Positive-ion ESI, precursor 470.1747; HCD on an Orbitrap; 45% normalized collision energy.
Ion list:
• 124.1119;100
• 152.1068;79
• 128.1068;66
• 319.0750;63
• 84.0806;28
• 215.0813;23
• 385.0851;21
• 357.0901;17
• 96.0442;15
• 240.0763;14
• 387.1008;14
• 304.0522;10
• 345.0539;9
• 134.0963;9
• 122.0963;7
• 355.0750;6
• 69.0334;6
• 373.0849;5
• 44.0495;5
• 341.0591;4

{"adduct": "[M+H]+", "neutral_mass": "469.1681", "precursor_ion": "C24H26ClFN5O2+", "fragments": "345.0539 C19H10ClN4O+; 240.0763 C13H10N3O2+; 152.1068 C9H14NO+; 134.0963 C9H12N+; 124.1119 C8H14N+; 122.0963 C8H12N+; 96.0442 C5H6NO+; 84.0806 C5H10N+", "diagnostic_ions": "84.0806 = tetrahydropyridinium (piperidine type)", "formula": "C24H25ClFN5O2", "rdbe": "14", "class": "Organoheterocyclic compounds > Diazanaphthalenes > Benzodiazines", "groups": "amide, methoxy, tertiary amine, aniline nitrogen, benzene ring, piperidine, pyrimidine", "name": "Dacomitinib", "smiles": "COc1cc2ncnc(Nc3ccc(F)c(Cl)c3)c2cc1NC(=O)C=CCN1CCCCC1"}
